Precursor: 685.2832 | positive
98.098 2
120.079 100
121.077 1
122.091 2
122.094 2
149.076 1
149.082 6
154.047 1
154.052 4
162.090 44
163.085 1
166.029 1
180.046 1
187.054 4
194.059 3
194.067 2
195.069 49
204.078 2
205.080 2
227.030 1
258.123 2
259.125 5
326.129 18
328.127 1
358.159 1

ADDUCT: [2M+Na]+
FORMULA: C16H21N5OS
SMILES: Cc1cccc(-n2nnnc2SCC(=O)N2CCCCCC2)c1
INSTRUMENT: Bruker timsTOF Pro 2
COLLISION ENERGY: 60 eV
CCS: 263.2
